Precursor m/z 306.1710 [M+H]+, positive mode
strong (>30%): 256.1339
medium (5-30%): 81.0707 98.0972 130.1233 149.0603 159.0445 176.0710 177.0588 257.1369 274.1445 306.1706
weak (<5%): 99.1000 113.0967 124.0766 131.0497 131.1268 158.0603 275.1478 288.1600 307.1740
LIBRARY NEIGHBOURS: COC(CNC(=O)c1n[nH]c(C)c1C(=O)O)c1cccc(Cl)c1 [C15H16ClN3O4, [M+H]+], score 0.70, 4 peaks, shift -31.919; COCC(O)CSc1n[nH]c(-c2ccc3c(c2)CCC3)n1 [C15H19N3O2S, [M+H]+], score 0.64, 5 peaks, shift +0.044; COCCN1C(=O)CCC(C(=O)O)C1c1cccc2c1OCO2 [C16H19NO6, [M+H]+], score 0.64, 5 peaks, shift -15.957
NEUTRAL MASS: 305.1627
CANDIDATE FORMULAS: C17H23NO4 (+3.3 ppm), C12H24ClN5O2 (+6.1 ppm), C8H22F3N7S (+9.1 ppm); 18 CHNOPSFCl formulas within 10 ppm
FORMULA: C17H23NO4
PRECURSOR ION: C17H24NO4+
SMILES: COC1CCCCC1NC(=O)CCc1ccccc1C(=O)O
INSTRUMENT: Bruker timsTOF Pro 2
COLLISION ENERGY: 20 eV
CCS: 169.9
